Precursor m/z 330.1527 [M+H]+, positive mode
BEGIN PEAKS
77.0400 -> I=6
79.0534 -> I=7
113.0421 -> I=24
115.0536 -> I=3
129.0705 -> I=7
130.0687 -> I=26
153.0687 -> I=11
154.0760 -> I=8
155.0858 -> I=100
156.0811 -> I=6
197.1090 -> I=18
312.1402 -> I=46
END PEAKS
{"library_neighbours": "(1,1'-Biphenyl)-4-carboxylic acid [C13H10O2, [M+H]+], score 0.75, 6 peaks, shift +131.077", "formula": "C19H23NO2S", "diagnostic_ions": "77.0400 = phenyl", "smiles": "c1cc2ccccc2cc1C(C)C(=O)NCC1(O)CCSCC1", "instrument": "Bruker timsTOF Pro 2", "collision_energy": "20/40/60 eV combined", "ccs": "182.6"}
